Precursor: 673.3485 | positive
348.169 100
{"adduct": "[2M+Na]+", "neutral_mass": "325.1790", "formula": "C19H23N3O2", "fragments": "348.169 C19H23N3NaO2+", "instrument": "Bruker timsTOF Pro 2", "collision_energy": "stepped 20/40/60 eV", "ccs": "263.0"}
